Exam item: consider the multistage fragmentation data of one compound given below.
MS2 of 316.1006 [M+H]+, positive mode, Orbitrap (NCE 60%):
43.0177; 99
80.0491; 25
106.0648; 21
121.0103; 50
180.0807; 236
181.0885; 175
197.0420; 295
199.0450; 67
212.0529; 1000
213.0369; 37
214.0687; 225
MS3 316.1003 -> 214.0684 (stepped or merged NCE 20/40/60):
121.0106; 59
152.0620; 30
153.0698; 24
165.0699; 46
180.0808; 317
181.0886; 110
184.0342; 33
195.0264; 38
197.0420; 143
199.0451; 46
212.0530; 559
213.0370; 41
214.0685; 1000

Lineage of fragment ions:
C17H18NO3S+ -(C4H6O3)-> C13H12NS+
1. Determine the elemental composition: C17H17NO3S
2. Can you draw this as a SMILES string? CC(=O)Nc1ccc(Sc2ccccc2COC(C)=O)cc1
